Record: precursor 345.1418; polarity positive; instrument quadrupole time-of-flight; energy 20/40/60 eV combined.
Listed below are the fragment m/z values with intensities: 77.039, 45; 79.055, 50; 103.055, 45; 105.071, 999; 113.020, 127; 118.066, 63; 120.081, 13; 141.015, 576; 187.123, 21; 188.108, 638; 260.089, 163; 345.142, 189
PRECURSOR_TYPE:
[M+H]+
What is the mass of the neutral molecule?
344.1336
Interpreted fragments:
260.089 C15H12F2NO+, 141.015 C7H3F2O+, 113.020 C6H3F2+
Give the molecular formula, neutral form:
C19H18F2N2O2
rdbe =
11
Structure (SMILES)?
C1CC(=O)N(Cc2ccccc2CNC(=O)c2cccc(F)c2F)C1
